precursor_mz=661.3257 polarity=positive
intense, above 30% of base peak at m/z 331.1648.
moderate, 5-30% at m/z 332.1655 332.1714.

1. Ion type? [2M+H]+
2. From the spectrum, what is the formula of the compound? C18H22N2O4
3. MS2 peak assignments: 331.1648 C18H23N2O4+
4. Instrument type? Bruker timsTOF Pro 2
5. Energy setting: 20 eV
6. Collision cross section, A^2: 243.2
